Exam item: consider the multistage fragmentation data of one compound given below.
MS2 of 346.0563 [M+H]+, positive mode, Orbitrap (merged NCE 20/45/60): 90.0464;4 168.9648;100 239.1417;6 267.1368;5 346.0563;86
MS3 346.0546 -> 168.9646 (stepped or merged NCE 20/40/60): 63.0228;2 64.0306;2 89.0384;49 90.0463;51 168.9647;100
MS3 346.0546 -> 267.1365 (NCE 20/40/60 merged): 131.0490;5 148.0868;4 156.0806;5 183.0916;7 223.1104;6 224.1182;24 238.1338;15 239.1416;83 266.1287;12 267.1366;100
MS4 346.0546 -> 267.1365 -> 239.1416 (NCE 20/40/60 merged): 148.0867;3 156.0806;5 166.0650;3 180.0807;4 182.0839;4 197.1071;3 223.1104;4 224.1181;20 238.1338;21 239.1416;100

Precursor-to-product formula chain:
C16H17BrN3O+ -(C9H11N3O)-> C7H6Br+
C16H17BrN3O+ -(Br)-> C16H17N3O+ -(CO)-> C15H17N3+
{"formula": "C16H16BrN3O", "smiles": "Cc1nc(C)c2c(n1)N(Cc1ccc(Br)cc1)C(=O)CC2"}
